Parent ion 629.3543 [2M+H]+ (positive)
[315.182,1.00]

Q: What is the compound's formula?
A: C17H22N4O2
Q: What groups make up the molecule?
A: amide; tertiary amine; aniline nitrogen; benzene ring; piperazine
Q: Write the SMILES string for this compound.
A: Cc1cc(NC(=O)c2cc(C)on2)cc(N2CCN(C)CC2)c1
Q: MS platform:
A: Bruker timsTOF Pro 2
Q: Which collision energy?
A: 40 eV
Q: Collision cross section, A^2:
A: 257.6
